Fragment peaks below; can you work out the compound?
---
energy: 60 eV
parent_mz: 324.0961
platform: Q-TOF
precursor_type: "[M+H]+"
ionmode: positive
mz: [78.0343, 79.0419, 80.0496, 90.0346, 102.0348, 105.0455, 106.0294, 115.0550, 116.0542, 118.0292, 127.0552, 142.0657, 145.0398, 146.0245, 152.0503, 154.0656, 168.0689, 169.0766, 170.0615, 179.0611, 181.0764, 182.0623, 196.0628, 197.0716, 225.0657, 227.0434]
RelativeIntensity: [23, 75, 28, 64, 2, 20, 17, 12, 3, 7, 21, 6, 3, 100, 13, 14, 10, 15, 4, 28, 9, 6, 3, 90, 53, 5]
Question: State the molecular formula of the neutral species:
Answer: C15H12F3N3O2
Question: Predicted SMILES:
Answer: O=C(Nc1ccccc1C(=O)NCC(F)(F)F)c1ccncc1
